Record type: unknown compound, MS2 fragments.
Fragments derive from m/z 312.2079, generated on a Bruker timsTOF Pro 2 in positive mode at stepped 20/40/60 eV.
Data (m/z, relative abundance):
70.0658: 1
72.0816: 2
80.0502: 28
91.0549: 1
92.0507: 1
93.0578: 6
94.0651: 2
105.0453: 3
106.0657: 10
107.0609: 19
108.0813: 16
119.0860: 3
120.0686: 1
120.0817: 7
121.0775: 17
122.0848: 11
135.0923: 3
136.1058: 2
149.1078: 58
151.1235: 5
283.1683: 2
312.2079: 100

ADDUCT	[M+H]+
NEUTRAL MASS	311.1998
PRECURSOR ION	C19H26N3O+
FRAGMENTS	149.1078 C9H13N2+; 121.0775 C7H9N2+; 108.0813 C7H10N+; 107.0609 C6H7N2+; 80.0502 C5H6N+
FORMULA	C19H25N3O
RDBE	9
GROUPS	urea, benzene ring, pyridine
SMILES	CCC(c1ccncc1)N(C)C(=O)NCCc1cccc(C)c1
